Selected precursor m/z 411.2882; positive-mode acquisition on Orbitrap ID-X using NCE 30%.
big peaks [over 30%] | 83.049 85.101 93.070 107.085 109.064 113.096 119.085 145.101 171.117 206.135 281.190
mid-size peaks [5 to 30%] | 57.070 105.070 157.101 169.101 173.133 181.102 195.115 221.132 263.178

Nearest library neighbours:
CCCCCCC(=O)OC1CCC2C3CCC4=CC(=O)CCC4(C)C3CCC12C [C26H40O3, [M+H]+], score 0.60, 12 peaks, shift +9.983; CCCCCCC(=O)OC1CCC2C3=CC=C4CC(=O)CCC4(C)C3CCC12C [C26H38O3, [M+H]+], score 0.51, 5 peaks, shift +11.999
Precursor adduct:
[M+H]+
Chemical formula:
C27H38O3
What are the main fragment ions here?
281.190 C20H25O+; 119.085 C9H11+; 113.096 C7H13O+; 109.064 C7H9O+; 85.101 C6H13+
Name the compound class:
Steroid esters
Candidate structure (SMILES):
C#CC1(OC(=O)CCCCCC)CCC2C3CCC4=CC(=O)CCC4C3CCC21C
Record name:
norethisteroneenanthate
